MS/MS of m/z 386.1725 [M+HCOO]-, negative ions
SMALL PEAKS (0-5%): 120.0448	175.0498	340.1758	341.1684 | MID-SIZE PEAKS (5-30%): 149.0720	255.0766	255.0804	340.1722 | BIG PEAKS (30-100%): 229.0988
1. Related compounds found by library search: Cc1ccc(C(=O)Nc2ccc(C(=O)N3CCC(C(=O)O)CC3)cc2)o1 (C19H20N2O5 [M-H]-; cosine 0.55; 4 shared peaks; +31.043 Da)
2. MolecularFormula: C19H23N3O3
3. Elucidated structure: O=C(NCc1cccc(C(=O)NCc2ccco2)c1)NCC1CCC1
4. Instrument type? Bruker timsTOF Pro 2
5. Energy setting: 40 eV
6. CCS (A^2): 195.4
